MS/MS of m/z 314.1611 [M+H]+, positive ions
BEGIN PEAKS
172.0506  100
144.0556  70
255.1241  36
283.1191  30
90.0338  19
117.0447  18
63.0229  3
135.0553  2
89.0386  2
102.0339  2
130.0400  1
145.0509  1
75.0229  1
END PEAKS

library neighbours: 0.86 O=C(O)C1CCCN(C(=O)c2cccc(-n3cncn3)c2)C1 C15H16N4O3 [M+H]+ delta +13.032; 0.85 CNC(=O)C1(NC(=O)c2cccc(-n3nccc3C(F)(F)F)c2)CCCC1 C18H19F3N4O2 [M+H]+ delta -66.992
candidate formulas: C16H19N5O2 (-0.2 ppm), C8H21ClFN9O (-1.1 ppm), C13H23ClF3N3 (+1.8 ppm), C11H20ClN9 (+2.6 ppm), C10H25Cl2N7 (-3.3 ppm); 13 CHNOPSFCl formulas within 5 ppm
formula: C16H19N5O2
groups: amide, benzene ring, piperidine
smiles: c1(-c2ncn[nH]2)cccc(C(=O)N2CCCCC2C(=O)NC)c1
instrument: Orbitrap ID-X, MSn scans merged into one pseudo-MS2
collision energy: NCE 15/20/40/60 merged
